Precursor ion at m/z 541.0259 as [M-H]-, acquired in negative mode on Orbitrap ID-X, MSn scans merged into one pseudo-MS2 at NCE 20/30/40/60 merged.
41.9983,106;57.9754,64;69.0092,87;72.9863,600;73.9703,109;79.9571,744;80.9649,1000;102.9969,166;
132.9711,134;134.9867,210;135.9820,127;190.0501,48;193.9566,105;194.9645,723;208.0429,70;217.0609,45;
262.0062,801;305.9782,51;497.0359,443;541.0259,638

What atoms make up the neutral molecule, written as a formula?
C18H18N6O8S3
Key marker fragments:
79.9571 = SO3 radical anion; 41.9983 = cyanate
Candidate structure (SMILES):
O=C(O)C1=C(CSc2nnnn2CS(=O)(=O)O)CSC2C(NC(=O)C(O)c3ccccc3)C(=O)N12
Identify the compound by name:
Cefonicid
